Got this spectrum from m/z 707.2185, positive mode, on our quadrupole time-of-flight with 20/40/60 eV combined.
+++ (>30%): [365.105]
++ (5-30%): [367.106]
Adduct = [2M+Na]+
Formula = C17H18N4O2S
